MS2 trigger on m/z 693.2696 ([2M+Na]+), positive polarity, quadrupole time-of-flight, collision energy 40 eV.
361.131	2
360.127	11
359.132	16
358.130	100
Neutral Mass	335.1401
Formula	C17H22ClN3O2
